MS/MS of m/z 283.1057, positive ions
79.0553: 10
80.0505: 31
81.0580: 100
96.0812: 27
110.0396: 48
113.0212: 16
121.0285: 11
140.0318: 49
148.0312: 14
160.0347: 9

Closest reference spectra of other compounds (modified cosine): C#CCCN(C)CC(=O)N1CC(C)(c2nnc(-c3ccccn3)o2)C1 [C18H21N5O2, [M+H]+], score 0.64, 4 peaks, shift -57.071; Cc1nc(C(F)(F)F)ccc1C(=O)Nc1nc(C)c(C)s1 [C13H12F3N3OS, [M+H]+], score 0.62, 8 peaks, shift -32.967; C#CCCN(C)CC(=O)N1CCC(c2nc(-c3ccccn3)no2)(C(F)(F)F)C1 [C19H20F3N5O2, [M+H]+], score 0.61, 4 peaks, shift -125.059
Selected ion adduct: [M+H-NH3]+
Formula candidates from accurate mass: C9H22N3O6P (+1.2 ppm), C14H16F3N3O (+1.4 ppm), C11H25NO4S2 (+8.3 ppm), C14H22ClN3S (+8.9 ppm); 31 CHNOPSFCl formulas within 10 ppm
Chemical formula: C14H16F3N3O
Connectivity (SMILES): NC1CC12CC(NC(=O)Cc1cccc(C(F)(F)F)n1)C2
Instrument: Bruker timsTOF Pro 2
Which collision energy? 60 eV
CCS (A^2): 156.6
